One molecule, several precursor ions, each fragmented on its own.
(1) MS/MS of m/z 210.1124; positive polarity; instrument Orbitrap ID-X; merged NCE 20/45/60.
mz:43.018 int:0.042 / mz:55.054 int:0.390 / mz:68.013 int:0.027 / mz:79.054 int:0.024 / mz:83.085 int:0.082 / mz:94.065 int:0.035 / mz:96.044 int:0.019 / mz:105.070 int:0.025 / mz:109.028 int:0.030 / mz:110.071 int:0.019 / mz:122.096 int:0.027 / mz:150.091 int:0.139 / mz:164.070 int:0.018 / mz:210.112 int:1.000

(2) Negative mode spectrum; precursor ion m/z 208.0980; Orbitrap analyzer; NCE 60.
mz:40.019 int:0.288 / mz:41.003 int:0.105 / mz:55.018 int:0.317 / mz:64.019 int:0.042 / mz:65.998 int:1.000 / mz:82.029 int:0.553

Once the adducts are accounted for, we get 209.1051 from 210.1124 as [M+H]+; 209.1053 from 208.0980 as [M-H]-.
- Assigned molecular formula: C11H15NO3
- Assign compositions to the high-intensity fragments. from the [M-H]- precursor, 82.029 C4H4NO-, 65.998 C3NO-, 64.019 C4H2N-
- Any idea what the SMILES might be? Cc1onc(C2CCCCC2)c1C(=O)O
- Structure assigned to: 3-cyclohexyl-5-methyl-1,2-oxazole-4-carboxylic acid
